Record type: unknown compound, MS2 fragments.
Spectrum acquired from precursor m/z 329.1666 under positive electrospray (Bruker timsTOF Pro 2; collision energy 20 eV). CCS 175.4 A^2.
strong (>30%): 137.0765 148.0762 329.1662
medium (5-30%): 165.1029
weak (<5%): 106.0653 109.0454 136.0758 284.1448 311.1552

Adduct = [M+H]+
Formula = C19H21FN2O2
Smiles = CC(C)(C(=O)NCc1cccc(NC(C)=O)c1)c1ccccc1F
